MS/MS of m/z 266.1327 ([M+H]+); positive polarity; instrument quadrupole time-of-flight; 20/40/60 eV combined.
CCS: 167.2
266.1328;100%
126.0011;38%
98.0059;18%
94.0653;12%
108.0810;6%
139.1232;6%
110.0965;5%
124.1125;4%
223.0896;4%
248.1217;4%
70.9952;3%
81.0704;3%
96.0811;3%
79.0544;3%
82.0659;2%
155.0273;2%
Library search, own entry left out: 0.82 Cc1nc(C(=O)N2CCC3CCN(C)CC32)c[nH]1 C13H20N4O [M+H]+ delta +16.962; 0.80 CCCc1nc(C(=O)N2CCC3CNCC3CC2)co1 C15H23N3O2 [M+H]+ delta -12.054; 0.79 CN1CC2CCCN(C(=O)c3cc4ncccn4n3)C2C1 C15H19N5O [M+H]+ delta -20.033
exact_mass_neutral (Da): 265.1249
MolecularFormula: C13H19N3OS
Which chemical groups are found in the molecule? amide, tertiary amine, piperidine, pyrrolidine
Elucidated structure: Cc1cc(C(=O)N2CC3CCN(C)CC3C2)ns1
